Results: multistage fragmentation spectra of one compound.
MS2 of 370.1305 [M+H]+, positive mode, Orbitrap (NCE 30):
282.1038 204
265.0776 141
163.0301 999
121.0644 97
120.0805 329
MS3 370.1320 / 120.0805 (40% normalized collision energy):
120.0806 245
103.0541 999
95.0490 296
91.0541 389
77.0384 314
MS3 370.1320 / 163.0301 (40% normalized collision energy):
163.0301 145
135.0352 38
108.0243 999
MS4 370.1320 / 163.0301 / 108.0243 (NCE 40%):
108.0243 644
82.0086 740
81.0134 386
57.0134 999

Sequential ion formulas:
C18H17FN5O3+, minus C10H7FN4O3 gives C8H10N+
{"formula": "C18H16FN5O3", "smiles": "COC(=O)C(Cc1ccccc1)NC(=O)c1cc(F)ccc1-n1cnnn1"}
